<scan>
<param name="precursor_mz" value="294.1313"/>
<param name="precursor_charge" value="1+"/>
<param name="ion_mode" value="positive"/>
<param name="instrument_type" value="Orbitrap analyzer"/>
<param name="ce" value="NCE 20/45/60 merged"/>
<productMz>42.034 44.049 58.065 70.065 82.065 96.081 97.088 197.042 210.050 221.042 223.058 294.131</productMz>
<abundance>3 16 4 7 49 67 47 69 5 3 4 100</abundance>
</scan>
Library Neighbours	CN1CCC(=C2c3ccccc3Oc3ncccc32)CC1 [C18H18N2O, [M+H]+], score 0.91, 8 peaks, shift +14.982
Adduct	[M+H]+
Neutral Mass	293.1238
Candidate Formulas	C19H19NS (+0.7 ppm), C11H20F5NS (+1.2 ppm), C11H15N7O3 (+1.3 ppm); 15 CHNOPSFCl formulas within 5 ppm
Formula	C19H19NS
Fragments	197.042 C13H9S+, 97.088 C6H11N+, 96.081 C6H10N+, 82.065 C5H8N+, 44.049 C2H6N+
Class	Benzothiopyrans / 1-benzothiopyrans
Smiles	CN1CCC(=C2c3ccccc3Sc3ccccc32)CC1
Name	pimethixene
